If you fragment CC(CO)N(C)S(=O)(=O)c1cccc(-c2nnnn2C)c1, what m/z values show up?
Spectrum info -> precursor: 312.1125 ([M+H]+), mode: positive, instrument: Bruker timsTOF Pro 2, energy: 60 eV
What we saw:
strong (>30%): 117.0576
medium (5-30%): 77.0387 [C6H5+] 89.0392 90.0344 90.0466 102.0344 103.0422 116.0497
CCS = 165.9
